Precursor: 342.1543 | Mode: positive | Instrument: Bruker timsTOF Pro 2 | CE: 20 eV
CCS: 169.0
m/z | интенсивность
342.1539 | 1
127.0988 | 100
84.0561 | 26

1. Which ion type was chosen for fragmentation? [M+H]+
2. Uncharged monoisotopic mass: 341.1463
3. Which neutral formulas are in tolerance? C7H20ClF4N9 (+1.1 ppm), C15H18F3N5O (+2.0 ppm), C20H23NO2S (+6.1 ppm), C10H21F2N7O2S (+7.2 ppm), C14H26ClF2N3S (-9.9 ppm); 43 CHNOPSFCl formulas within 10 ppm
4. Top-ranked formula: C15H18F3N5O
5. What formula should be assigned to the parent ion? C15H19F3N5O+
6. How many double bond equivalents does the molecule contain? 8
7. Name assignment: 3-methyl-3-[(1-methyl-1H-1,2,4-triazol-5-yl)methyl]-1-{2-[4-(trifluoromethyl)phenyl]ethyl}urea
8. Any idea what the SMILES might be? CN(Cc1ncnn1C)C(=O)NCCc1ccc(C(F)(F)F)cc1
